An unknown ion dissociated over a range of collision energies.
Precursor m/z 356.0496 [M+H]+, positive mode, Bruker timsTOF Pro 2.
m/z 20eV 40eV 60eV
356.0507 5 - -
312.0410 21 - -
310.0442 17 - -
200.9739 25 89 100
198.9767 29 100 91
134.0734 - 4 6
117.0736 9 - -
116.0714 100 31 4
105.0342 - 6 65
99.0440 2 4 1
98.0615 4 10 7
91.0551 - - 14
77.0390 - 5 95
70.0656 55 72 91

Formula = C15H18BrNO4
Name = 1-[3-(3-bromo-4-methoxyphenyl)propanamido]cyclobutane-1-carboxylic acid
Smiles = COc1ccc(CCC(=O)NC2(C(=O)O)CCC2)cc1Br
